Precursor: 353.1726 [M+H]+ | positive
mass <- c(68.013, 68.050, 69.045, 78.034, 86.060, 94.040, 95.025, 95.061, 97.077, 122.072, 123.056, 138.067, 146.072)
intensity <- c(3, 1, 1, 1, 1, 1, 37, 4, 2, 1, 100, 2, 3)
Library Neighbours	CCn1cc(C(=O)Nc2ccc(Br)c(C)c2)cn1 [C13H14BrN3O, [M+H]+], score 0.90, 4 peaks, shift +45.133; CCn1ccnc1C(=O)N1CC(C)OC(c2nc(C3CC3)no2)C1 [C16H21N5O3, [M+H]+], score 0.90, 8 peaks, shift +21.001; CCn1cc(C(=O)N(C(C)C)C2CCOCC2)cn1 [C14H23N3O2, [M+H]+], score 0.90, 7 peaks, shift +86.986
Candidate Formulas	C12H25ClF4N4O (+0.1 ppm), C18H20N6O2 (+1.6 ppm), C12H22F2N6O4 (-4.9 ppm), C17H24N2O6 (+5.4 ppm); 59 CHNOPSFCl formulas within 10 ppm
Formula	C18H20N6O2
Fragments	123.056 C6H7N2O+, 95.061 C5H7N2+, 95.025 C4H3N2O+, 68.013 C3H2NO+
Smiles	CCn1ccnc1C(=O)N1CCOCC1c1ncnn1-c1ccccc1
Instrument	Bruker timsTOF Pro 2
Collision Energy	60 eV
Ccs	179.2
